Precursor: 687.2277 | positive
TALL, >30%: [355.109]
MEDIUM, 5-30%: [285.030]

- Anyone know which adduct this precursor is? [2M+Na]+
- Formula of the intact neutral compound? C17H20N2O3S
- What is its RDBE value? 9
- Instrument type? Bruker timsTOF Pro 2
- Collision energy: 60 eV
- CCS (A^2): 251.6
